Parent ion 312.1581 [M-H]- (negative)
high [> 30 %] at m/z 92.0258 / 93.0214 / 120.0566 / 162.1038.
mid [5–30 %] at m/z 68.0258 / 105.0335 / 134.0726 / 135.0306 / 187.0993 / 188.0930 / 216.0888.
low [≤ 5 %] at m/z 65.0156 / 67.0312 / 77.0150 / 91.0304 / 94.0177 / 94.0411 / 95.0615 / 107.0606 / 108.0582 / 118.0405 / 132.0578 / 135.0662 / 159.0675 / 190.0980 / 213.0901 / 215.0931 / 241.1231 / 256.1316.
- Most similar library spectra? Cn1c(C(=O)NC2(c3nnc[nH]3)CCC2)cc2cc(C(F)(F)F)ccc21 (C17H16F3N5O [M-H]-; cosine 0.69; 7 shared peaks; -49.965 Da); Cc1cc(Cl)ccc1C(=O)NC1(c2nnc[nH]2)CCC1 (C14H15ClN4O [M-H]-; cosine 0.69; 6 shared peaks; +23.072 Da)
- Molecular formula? C15H19N7O
- What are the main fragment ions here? 187.0993 C10H11N4-, 135.0306 C5H3N4O-, 120.0566 C6H6N3-, 93.0214 C3HN4-, 92.0258 C4H2N3-
- Detected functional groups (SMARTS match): amide, pyrrolidine, pyrimidine
- Give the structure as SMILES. O=C(NC1(c2nnc[nH]2)CCC1)c1ccnc(N2CCCC2)n1
- MS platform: Bruker timsTOF Pro 2
- Which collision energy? 60 eV
- Collision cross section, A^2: 180.5
